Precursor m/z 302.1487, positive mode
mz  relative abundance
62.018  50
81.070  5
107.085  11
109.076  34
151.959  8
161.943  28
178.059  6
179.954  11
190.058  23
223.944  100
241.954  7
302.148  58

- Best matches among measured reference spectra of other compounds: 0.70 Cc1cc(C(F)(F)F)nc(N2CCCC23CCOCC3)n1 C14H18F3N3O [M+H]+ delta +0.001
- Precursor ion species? [M+H]+
- What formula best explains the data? C16H19N3O3
- Product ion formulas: 109.076 C6H9N2+; 107.085 C8H11+
- Which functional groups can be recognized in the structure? carboxylic acid; tertiary amine; benzene ring; pyrazole
- Structure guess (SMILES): Cc1cn(C)nc1CN1CCOc2c(cccc2C(=O)O)C1
- Instrument: Orbitrap ID-X
- Collision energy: NCE 20%
